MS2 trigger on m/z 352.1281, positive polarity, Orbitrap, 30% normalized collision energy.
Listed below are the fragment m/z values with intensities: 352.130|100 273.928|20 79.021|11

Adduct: [M+Na]+
Neutral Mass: 329.1389
Formula: C18H15N7
